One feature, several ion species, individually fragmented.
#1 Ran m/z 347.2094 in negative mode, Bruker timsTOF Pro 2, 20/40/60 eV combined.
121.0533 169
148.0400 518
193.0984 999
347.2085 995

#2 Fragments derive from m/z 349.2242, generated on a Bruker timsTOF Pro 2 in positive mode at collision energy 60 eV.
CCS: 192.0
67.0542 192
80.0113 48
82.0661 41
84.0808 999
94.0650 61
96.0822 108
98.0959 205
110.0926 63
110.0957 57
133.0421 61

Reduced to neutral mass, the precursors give 348.2167 from 347.2094 as [M-H]-; 348.2169 from 349.2242 as [M+H]+.
1. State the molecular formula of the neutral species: C18H28N4O3
2. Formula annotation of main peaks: from the [M-H]- precursor, 193.0984 C10H13N2O2-, 148.0400 C8H6NO2-
3. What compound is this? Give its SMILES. COc1ccc(C)cc1NC(=O)CNC(=O)CN1CC(C)C(CN)C1
4. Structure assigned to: 2-[3-(aminomethyl)-4-methylpyrrolidin-1-yl]-N-{[(2-methoxy-5-methylphenyl)carbamoyl]methyl}acetamide
